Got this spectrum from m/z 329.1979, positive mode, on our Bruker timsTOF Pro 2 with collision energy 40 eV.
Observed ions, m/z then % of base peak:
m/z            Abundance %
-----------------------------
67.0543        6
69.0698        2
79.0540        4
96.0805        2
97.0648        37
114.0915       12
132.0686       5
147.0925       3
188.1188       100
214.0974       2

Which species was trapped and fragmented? [M+H]+. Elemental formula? C18H24N4O2. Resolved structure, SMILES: Cc1cc(C)n(-c2cccc(NC(=O)C(N)C3CCOCC3)c2)n1.
